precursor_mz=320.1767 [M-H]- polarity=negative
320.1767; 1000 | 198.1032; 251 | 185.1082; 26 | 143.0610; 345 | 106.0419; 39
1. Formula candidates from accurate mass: C12H24F5N3O (+0.1 ppm), C20H23N3O (-0.4 ppm), C12H25ClFN7 (-1.3 ppm), C17H24FN3O2 (-4.0 ppm), C13H20FN9 (+4.4 ppm); 8 CHNOPSFCl formulas within 5 ppm
2. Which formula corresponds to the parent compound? C20H23N3O
3. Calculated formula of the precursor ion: C20H22N3O-
4. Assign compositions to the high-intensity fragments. 198.1032 C12H12N3-, 143.0610 C9H7N2-
5. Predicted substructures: methoxy; tertiary amine; benzene ring; piperidine; imidazole
6. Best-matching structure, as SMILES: COc1ccc(CN2CCCC(c3nc4ccccc4[nH]3)C2)cc1
7. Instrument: Orbitrap ID-X
8. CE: merged NCE 20/60
